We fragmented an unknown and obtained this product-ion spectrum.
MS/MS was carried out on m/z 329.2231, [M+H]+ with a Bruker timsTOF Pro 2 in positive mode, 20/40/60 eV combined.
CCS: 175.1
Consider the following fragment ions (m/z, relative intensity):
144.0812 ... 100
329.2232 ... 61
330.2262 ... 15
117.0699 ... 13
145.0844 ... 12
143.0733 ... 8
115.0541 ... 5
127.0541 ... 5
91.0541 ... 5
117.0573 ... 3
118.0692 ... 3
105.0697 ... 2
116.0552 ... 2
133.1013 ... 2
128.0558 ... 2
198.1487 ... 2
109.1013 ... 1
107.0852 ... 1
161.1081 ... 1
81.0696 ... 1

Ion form [M+H]+; neutral M computed as 329.2231 - 1.0073 = 328.2158.
Considering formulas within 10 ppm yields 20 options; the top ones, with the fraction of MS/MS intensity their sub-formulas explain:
C11H30FN6O2P +1.9 ppm, 62%
C20H28N2O2 +2.3 ppm, 82%
C13H25FN8O +7.0 ppm, 30%
Best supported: C20H28N2O2, mass error +2.3 ppm, RDBE 8.
Given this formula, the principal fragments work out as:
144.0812 C10H10N+, loss of C10H19NO2
143.0733 C10H9N+, loss of C10H20NO2
127.0541 C10H7+, loss of C10H22N2O2
115.0541 C9H7+, loss of C11H22N2O2
91.0541 C7H7+, loss of C13H22N2O2; benzyl/tropylium
Substructure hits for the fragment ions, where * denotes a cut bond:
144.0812 *CCc1ccc2[nH]ccc2c1
143.0733 *CCc1ccc2[nH]ccc2c1
In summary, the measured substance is O=C(O)CCCC1CCCC(NCCc2ccc3[nH]ccc3c2)C1, of composition C20H28N2O2.
